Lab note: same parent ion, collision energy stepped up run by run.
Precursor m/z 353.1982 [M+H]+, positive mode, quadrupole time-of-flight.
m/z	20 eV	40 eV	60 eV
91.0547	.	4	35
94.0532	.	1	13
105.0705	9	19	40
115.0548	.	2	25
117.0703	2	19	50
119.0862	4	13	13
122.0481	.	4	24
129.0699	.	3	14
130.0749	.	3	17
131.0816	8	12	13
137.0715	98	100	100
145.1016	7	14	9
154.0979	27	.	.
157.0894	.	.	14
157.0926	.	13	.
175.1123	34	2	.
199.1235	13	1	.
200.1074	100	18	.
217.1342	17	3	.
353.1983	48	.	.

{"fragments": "217.1342 C13H17N2O+; 199.1235 C13H15N2+; 175.1123 C12H15O+; 145.1016 C11H13+; 137.0715 C7H9N2O+; 129.0699 C10H9+; 122.0481 C6H6N2O+; 119.0862 C9H11+", "formula": "C20H24N4O2", "smiles": "c1(C)ccc(C2(c3noc(-c4cc(C(C)C)[nH]n4)n3)CCOCC2)cc1", "name": "3-[4-(4-methylphenyl)oxan-4-yl]-5-[5-(propan-2-yl)-1H-pyrazol-3-yl]-1,2,4-oxadiazole"}
